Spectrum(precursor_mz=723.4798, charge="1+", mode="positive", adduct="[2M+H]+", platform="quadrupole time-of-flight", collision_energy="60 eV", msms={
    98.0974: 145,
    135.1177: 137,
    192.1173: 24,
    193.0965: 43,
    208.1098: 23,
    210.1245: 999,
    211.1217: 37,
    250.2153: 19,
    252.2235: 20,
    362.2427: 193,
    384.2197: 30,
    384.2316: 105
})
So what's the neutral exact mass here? 361.2365. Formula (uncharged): C20H31N3O3. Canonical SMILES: CC1C(NC(=O)c2ccon2)CCCN1C(=O)CCCC1CCCCC1.
